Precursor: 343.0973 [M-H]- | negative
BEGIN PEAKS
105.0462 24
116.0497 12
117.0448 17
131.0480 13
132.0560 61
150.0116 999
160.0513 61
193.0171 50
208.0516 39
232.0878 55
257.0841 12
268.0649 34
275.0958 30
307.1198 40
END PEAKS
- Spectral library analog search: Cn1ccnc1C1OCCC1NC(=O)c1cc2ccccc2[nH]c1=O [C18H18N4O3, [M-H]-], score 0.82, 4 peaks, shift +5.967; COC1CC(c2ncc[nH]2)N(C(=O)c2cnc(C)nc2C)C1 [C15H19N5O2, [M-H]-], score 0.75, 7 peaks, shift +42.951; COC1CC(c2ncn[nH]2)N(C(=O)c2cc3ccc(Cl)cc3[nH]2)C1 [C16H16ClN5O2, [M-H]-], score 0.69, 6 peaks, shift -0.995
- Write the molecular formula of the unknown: C17H17ClN4O2
- Annotated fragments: 307.1198 C17H15N4O2-; 193.0171 C9H6ClN2O-; 160.0513 C8H6N3O-; 150.0116 C8H5ClN-; 132.0560 C7H6N3-
- Precursor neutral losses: ClH (hydrogen chloride) to 307.1198
- SMILES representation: COC1CC(c2ncc[nH]2)N(C(=O)c2[nH]c3ccccc3c2Cl)C1
- Compound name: 3-chloro-2-[(4R)-2-(1H-imidazol-2-yl)-4-methoxypyrrolidine-1-carbonyl]-1H-indole
- Instrument: Bruker timsTOF Pro 2
- Collision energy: 40 eV
- Collision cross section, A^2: 178.1
